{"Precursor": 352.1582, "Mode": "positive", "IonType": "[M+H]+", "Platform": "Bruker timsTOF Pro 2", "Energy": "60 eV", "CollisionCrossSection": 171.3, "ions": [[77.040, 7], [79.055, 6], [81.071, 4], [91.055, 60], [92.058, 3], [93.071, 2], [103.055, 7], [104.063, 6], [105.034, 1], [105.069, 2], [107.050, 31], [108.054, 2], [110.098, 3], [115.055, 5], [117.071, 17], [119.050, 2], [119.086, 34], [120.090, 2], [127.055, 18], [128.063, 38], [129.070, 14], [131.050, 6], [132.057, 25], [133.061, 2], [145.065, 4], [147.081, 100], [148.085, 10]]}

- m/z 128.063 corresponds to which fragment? C10H8+
- What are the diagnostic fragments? 107.050 = hydroxybenzyl; 91.055 = benzyl/tropylium; 77.040 = phenyl
- Formula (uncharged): C18H25NO4S
- Annotated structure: c12cc(CCS(=O)(=O)N3CCOCC4(CCC4)C3)ccc1OCC2
